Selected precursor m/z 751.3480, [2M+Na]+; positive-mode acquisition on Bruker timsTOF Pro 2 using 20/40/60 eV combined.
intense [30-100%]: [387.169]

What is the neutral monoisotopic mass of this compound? 364.1787
What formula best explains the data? C22H24N2O3
Give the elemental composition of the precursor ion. C44H48N4NaO6+
Can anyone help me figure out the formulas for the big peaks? 387.169 C22H24N2NaO3+
Ring/double-bond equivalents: 12
